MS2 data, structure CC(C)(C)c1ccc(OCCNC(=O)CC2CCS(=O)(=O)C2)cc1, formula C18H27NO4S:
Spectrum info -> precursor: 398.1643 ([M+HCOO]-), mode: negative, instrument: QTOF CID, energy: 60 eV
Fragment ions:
m_z: [133.0664, 134.0724, 149.0978]
intensity: [8, 6, 100]
CCS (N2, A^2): 204.0
